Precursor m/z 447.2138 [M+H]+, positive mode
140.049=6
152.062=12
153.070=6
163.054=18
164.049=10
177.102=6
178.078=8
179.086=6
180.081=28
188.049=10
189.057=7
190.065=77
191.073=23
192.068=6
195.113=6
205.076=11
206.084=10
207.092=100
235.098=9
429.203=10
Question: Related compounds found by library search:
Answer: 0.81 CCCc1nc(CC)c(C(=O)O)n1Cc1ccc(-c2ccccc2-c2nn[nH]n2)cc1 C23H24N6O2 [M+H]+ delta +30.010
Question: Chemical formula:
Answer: C24H26N6O3
Question: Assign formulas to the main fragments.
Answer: 429.203 C24H25N6O2+, 235.098 C14H11N4+, 207.092 C14H11N2+, 206.084 C14H10N2+, 205.076 C14H9N2+, 163.054 C13H7+, 153.070 C12H9+, 152.062 C12H8+
Question: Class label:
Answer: Biphenyls and derivatives
Question: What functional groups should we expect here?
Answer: carboxylic acid, alcohol, benzene ring, imidazole
Question: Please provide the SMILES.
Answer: CCCc1nc(C(C)(C)O)c(C(=O)O)n1Cc1ccc(-c2ccccc2-c2nn[nH]n2)cc1
Question: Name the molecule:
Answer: Olmesartan
Question: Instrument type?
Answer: Orbitrap ID-X, MSn scans merged into one pseudo-MS2
Question: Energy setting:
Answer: stepped or merged NCE 15/20/40/60
